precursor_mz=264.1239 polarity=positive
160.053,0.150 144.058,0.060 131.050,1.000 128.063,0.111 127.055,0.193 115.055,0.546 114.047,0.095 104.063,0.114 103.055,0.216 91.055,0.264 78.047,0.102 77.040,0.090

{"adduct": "[M+H]+", "formula": "C14H17NO4", "fragments": "160.053 C10H8O2+; 131.050 C9H7O+; 128.063 C10H8+; 127.055 C10H7+; 115.055 C9H7+; 104.063 C8H8+; 103.055 C8H7+; 91.055 C7H7+", "diagnostic_ions": "91.055 = benzyl/tropylium; 77.040 = phenyl", "name": "(2R)-2-{[2-(2-methoxyphenyl)cyclopropyl]formamido}propanoic acid", "smiles": "COc1ccccc1C1CC1C(=O)NC(C)C(=O)O", "instrument": "Bruker timsTOF Pro 2", "collision_energy": "60 eV", "ccs": "230.7"}
